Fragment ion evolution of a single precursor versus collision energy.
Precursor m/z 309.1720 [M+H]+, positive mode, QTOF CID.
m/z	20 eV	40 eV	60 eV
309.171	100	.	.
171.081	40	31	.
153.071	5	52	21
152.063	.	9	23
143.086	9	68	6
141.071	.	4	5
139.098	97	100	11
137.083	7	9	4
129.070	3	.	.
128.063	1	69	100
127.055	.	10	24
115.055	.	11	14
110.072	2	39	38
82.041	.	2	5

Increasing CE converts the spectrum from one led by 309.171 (C18H21N4O+) to one led by 128.063 (C10H8+).
Q: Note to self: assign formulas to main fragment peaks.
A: 171.081 C12H11O+, 153.071 C12H9+, 152.063 C12H8+, 143.086 C11H11+, 139.098 C6H11N4+, 128.063 C10H8+, 127.055 C10H7+, 115.055 C9H7+
Q: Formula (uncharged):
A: C18H20N4O
Q: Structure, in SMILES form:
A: O=C(C1CC12CCc1ccccc12)N1CCC(c2nnc[nH]2)C1
